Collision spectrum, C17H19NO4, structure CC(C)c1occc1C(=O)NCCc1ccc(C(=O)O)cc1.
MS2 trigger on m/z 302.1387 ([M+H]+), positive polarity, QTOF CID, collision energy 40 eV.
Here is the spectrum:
big peaks [> 30 %] at m/z 79.055 [C6H7+], 103.055 [C8H7+], 105.070 [C8H9+], 131.050 [C9H7O+], 137.060 [C8H9O2+].
mid-size peaks [5–30 %] at m/z 77.039 [C6H5+], 81.071 [C6H9+], 91.055 [C7H7+], 109.065 [C7H9O+], 149.060 [C9H9O2+].
small peaks [≤ 5 %] at m/z 94.042 [C6H6O+], 95.014 [C5H3O2+], 109.029 [C6H5O2+], 119.050 [C8H7O+], 122.037 [C7H6O2+].
CCS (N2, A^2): 170.9
